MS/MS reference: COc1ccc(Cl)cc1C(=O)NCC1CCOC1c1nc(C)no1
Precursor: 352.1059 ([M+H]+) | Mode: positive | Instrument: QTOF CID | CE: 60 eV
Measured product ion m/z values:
mz & rel_int & Annotation \\
125.988 & 100 &  \\
169.006 & 96 & C8H6ClO2+ \\
111.000 & 75 & C6H4Cl+ \\
153.982 & 33 &  \\
77.040 & 11 & C6H5+ \\
97.993 & 7 & C5H3Cl+ \\
113.016 & 7 & C6H6Cl+ \\
75.024 & 6 & C6H3+ \\
139.006 & 4 &  \\
141.011 & 3 & C7H6ClO+ \\
83.050 & 2 & C5H7O+ \\
138.995 & 2 & C7H4ClO+ \\
Collision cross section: 180.6
